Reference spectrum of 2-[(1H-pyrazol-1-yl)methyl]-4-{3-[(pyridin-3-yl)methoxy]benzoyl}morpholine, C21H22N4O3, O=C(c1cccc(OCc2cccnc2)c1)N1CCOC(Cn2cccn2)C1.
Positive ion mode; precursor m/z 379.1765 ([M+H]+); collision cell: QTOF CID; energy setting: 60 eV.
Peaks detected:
(212.071,14)(C13H10NO2+) (184.076,12)(C12H10NO+) (183.069,9) (167.073,10)(C12H9N+) (166.066,6)(C12H8N+)
(156.082,46)(C11H10N+) (155.073,13)(C11H9N+) (154.066,19)(C11H8N+) (130.067,5)(C9H8N+) (129.070,10)
(128.063,8) (127.055,3) (125.072,7)(C6H9N2O+) (120.021,4) (117.058,3)(C8H7N+)
(92.050,100)(C6H6N+)
